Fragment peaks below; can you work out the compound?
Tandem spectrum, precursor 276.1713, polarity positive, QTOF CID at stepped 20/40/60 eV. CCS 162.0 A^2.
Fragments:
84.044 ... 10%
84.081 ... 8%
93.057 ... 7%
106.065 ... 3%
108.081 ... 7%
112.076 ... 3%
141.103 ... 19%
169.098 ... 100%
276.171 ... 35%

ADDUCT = [M+H]+
NEUTRAL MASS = 275.1634
PRECURSOR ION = C15H22N3O2+
FRAGMENTS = 169.098 C8H13N2O2+, 141.103 C7H13N2O+, 108.081 C7H10N+, 106.065 C7H8N+, 93.057 C6H7N+, 84.081 C5H10N+, 84.044 C4H6NO+
FORMULA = C15H21N3O2
SMILES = CC1C(=O)N(CC(C)N(C)c2ccccc2)C(=O)N1C
